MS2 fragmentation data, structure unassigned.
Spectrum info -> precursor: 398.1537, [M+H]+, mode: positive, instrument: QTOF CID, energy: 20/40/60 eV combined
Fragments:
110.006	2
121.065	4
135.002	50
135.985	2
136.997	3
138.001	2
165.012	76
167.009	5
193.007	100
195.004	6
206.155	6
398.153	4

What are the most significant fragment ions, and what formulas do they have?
193.007 C8H5N2O2S+; 165.012 C7H5N2OS+; 135.002 C6H3N2S+
Which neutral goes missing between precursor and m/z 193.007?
C13H19NO
Top-ranked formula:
C21H23N3O3S
SMILES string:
COc1ccc(C2CCCCCN2C(=O)Cn2cnc3sccc3c2=O)cc1
